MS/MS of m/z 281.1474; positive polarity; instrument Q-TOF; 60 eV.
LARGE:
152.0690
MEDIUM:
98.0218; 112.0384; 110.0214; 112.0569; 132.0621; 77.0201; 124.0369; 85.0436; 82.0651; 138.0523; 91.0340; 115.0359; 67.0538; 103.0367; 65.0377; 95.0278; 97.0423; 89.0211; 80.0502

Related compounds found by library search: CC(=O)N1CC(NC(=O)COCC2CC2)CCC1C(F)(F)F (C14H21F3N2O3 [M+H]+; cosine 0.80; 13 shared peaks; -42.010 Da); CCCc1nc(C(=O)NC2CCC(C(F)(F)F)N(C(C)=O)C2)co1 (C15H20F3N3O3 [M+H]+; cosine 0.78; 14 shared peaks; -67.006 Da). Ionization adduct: [M+H]+. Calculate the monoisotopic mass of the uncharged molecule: 280.1399. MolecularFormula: C12H19F3N2O2. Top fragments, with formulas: 152.0690 C6H9F3N+, 112.0384 C5H6NO2+, 98.0218 C2H3F3N+. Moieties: amide, primary amine, piperidine, trifluoromethyl. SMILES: NC1CCC(C(F)(F)F)N(C(=O)COCC2CC2)C1. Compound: 1-[5-amino-2-(trifluoromethyl)piperidin-1-yl]-2-(cyclopropylmethoxy)ethan-1-one.
